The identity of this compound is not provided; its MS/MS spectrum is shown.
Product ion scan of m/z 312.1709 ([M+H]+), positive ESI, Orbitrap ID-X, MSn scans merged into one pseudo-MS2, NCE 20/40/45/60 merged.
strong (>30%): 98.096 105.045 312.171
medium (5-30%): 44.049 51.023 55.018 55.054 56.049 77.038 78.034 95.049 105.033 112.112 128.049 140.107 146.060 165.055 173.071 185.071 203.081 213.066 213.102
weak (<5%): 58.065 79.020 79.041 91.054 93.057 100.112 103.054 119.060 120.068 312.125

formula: C18H21N3O2
smiles: O=C(Cn1cnc(-c2ccccc2)cc1=O)N1CCCCCC1
name: 3-(2-(azepan-1-yl)-2-oxoethyl)-6-phenylpyrimidin-4(3H)-one
